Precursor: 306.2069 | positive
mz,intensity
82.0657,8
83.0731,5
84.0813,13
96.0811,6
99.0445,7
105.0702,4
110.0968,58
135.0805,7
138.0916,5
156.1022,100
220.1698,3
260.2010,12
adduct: [M+H]+
formula: C18H27NO3
fragments: 156.1022 C8H14NO2+, 110.0968 C7H12N+, 84.0813 C5H10N+
diagnostic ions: 84.0813 = tetrahydropyridinium (piperidine type)
rdbe: 6
smiles: Cc1cc(OCCN2CCCC(C(=O)O)C2)ccc1C(C)C
instrument: Bruker timsTOF Pro 2
collision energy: 40 eV
ccs: 180.5
